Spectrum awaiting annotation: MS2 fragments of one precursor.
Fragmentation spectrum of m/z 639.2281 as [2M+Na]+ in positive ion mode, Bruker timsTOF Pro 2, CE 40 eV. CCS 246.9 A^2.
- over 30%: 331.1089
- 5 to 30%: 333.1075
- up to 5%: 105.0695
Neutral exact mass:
308.1195
Formula:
C15H20N2O3S
Note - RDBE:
7
Best-matching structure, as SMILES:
Cc1ccccc1CS(=O)(=O)Cc1noc(C(C)(C)C)n1
